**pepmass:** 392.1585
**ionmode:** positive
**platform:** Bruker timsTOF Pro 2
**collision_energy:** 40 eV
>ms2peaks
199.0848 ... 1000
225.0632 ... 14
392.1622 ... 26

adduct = [M+Na]+
neutral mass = 369.1689
candidate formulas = C12H25ClFN7O3 (+0.4 ppm), C20H23N3O4 (+1.1 ppm), C14H29Cl2N5O2 (-1.5 ppm), C14H28ClN3O6 (+7.1 ppm), C25H23NO2 (-9.8 ppm); 67 CHNOPSFCl formulas within 10 ppm
formula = C20H23N3O4
groups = ester, amide, lactam, benzene ring
smiles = c1(C(=O)Nc2cccc(N3CCCC3=O)c2)[nH]c(C)c(C(=O)OCC)c1C
